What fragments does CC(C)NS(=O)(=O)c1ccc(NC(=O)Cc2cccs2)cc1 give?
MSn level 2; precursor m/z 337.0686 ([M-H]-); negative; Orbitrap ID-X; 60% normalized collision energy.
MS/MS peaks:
63.962=0.78(O2S-) 92.050=0.83(C6H6N-) 96.003=0.57(C5H4S-) 97.011=0.99(C5H5S-) 159.055=0.60 175.087=0.41 239.048=1.00(C10H11N2O3S-)
